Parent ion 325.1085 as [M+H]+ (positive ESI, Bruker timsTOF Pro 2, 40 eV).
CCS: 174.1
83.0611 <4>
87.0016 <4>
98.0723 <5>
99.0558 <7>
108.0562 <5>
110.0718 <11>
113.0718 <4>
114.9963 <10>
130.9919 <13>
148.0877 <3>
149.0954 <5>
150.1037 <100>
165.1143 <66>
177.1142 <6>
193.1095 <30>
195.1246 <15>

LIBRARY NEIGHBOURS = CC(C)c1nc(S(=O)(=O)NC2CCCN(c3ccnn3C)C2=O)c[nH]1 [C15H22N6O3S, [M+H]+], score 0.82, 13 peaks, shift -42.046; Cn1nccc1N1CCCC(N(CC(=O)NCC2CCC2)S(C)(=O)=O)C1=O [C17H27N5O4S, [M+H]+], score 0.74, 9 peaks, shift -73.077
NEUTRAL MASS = 324.1005
FORMULA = C12H16N6O3S
FRAGMENTS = 195.1246 C9H15N4O+; 193.1095 C9H13N4O+; 177.1142 C9H13N4+; 165.1143 C8H13N4+; 150.1037 C8H12N3+; 130.9919 C3H3N2O2S+; 114.9963 C3H3N2OS+; 110.0718 C5H8N3+
SMILES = Cn1nccc1N1CCCC(NS(=O)(=O)c2c[nH]cn2)C1=O
